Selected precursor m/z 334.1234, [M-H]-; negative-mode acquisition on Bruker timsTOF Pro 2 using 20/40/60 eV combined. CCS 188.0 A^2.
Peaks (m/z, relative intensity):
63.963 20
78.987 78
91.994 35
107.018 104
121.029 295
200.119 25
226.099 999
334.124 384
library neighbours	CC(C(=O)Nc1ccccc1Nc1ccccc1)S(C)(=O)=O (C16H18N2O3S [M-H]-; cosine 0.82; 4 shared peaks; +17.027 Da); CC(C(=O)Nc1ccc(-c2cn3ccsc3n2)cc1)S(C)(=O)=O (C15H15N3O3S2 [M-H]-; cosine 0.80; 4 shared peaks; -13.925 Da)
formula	C16H21N3O3S
fragments	226.099 C13H12N3O-, 107.018 C3H7O2S-, 78.987 CH3O2S-
groups	amide, sulfone, benzene ring, pyrazole
smiles	Cc1ccccc1CCc1cc(NC(=O)C(C)S(C)(=O)=O)[nH]n1
name	2-methanesulfonyl-N-{3-[2-(2-methylphenyl)ethyl]-1H-pyrazol-5-yl}propanamide
